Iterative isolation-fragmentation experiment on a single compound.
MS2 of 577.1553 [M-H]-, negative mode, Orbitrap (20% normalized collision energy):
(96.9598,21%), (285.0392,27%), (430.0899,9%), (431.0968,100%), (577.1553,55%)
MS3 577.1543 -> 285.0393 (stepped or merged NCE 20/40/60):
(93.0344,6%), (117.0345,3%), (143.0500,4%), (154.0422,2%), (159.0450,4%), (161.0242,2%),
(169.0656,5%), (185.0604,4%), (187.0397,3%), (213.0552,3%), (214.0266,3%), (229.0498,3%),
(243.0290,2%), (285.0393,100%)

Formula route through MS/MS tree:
C27H29O14- -(C12H20O8)-> C15H9O6-
Question: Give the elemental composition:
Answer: C27H30O14
Question: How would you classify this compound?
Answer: Phenylpropanoids and polyketides > Flavonoids > Flavonoid glycosides
Question: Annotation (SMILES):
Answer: CC1OC(Oc2cc(O)c3c(=O)c(OC4OC(C)C(O)C(O)C4O)c(-c4ccc(O)cc4)oc3c2)C(O)C(O)C1O
Question: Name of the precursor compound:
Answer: Kaempferitrin
Question: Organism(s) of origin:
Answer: Arabidopsis thaliana, Chenopodiastrum murale, Justicia spicigera and 34 more
